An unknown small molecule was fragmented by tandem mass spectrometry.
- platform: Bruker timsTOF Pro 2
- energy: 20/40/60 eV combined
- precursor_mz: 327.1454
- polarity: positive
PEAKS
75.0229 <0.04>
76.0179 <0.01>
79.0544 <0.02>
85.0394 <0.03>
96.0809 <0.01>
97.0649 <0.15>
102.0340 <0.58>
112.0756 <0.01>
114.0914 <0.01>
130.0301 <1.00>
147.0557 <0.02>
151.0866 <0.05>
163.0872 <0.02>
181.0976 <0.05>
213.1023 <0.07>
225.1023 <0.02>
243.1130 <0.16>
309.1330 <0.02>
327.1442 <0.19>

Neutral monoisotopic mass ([M+H]+): 327.1454 - 1.0073 = 326.1381 Da
Taking C17H18N4O3 from the 47 candidates at 10 ppm (+0.7 ppm error, RDBE 11).
Consistent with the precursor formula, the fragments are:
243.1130 C14H15N2O2+, loss of C3H4N2O
213.1023 C13H13N2O+, loss of C4H6N2O2
181.0976 C9H13N2O2+, loss of C8H6N2O
151.0866 C8H11N2O+, loss of C9H8N2O2
130.0301 C8H4NO+, loss of C9H15N3O2
102.0340 C7H4N+, loss of C10H15N3O3
97.0649 C6H9O+, loss of C11H10N4O2
Hence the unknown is Cc1noc(C(NC(=O)c2cccc(C#N)c2)C2CCOCC2)n1, corresponding to C17H18N4O3.
